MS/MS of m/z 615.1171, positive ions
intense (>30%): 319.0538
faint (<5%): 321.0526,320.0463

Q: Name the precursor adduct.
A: [2M+Na]+
Q: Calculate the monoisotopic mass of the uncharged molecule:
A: 296.0631
Q: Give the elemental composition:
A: C13H13FN2O3S
Q: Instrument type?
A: Bruker timsTOF Pro 2
Q: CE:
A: 20 eV
Q: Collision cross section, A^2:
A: 216.8
